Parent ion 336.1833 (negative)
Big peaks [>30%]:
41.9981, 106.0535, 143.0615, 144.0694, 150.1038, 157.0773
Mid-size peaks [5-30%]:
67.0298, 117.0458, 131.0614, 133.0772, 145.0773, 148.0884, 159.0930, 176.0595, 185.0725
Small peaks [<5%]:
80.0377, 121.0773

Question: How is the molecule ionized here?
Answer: [M-H]-
Question: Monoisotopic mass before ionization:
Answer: 337.1903
Question: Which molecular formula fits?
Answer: C19H23N5O
Question: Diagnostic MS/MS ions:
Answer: 41.9981 = cyanate
Question: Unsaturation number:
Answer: 11
Question: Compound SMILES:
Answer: CCc1nc2ccccc2n1CC(=O)N1CCCCC1c1ncc[nH]1
Question: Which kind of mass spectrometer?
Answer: Orbitrap ID-X
Question: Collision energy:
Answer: 60% (normalized)
